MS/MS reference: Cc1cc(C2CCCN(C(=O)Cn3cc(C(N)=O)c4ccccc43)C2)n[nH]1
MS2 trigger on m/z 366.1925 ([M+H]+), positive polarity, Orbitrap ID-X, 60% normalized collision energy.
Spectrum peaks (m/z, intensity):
128.050	29	C9H6N+
130.065	46	C9H8N+
135.092	18	C8H11N2+
144.045	11	C9H6NO+
156.045	13	C10H6NO+
178.134	46	C10H16N3+
184.040	100	C11H6NO2+
206.129	18	C11H16N3O+
